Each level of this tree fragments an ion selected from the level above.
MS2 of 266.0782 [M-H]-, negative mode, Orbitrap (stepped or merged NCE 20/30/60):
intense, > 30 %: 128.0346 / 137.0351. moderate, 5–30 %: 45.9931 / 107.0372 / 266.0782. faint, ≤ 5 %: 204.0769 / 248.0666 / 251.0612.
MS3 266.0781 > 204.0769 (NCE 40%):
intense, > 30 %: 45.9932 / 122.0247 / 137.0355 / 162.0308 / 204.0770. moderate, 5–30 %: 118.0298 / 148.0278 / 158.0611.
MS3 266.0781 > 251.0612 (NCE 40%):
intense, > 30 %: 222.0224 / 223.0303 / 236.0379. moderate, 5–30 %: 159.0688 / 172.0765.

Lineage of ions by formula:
C11H12N3O5- -(CH2O3)-> C10H10N3O2-
Q: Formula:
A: C11H13N3O5
Q: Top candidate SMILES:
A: NC(CCC(=O)Nc1ccc([N+](=O)[O-])cc1)C(=O)O
